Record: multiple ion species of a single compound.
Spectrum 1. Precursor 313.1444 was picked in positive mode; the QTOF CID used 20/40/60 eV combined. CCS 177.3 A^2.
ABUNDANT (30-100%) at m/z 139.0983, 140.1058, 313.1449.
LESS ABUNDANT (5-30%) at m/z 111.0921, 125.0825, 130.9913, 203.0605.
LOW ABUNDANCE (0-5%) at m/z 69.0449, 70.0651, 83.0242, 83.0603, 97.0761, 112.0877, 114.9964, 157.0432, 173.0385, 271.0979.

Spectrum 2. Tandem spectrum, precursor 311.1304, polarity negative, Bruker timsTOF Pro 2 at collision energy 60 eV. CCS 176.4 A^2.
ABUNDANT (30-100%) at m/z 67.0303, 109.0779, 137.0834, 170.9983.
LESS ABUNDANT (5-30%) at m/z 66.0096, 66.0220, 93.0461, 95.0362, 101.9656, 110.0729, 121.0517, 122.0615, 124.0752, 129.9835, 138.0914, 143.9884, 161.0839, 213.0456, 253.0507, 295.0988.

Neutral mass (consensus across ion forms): 312.1371 from 313.1444 as [M+H]+, 312.1377 from 311.1304 as [M-H]-
Chemical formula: C12H20N6O2S
Major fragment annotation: from the [M-H]- precursor, 295.0988 C11H15N6O2S-, 137.0834 C6H9N4-, 110.0729 C5H8N3-, 109.0779 C6H9N2-, 67.0303 C3H3N2-
Structure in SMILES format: CC(C)c1nc(NS(=O)(=O)c2cnn(C(C)C)c2)n(C)n1
